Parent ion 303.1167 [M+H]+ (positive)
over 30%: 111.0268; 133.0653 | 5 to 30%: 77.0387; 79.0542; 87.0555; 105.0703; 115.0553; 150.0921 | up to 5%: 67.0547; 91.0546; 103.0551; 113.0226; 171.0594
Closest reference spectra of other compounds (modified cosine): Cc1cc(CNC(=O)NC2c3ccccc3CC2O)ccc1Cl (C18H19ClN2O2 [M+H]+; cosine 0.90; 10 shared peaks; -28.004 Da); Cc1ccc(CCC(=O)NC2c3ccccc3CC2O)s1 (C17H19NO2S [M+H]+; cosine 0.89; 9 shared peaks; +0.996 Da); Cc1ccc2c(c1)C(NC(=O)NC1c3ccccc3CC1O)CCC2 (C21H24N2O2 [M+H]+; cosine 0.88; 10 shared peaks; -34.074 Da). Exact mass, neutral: 302.1089. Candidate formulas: C16H18N2O2S (+1.7 ppm), C13H17ClF2N4 (-5.2 ppm), C12H18N2O7 (-6.5 ppm), C18H16F2O2 (-8.0 ppm), C8H17ClF2N6O2 (+8.2 ppm); 49 CHNOPSFCl formulas within 10 ppm. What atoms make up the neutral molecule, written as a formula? C16H18N2O2S. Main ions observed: 150.0921 C9H12NO+, 133.0653 C9H9O+, 115.0553 C9H7+, 111.0268 C6H7S+, 105.0703 C8H9+, 87.0555 C3H7N2O+, 79.0542 C6H7+, 77.0387 C6H5+. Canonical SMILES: CC(NC(=O)NC1c2ccccc2CC1O)c1cccs1. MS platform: Bruker timsTOF Pro 2. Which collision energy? 20/40/60 eV combined. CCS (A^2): 164.3.
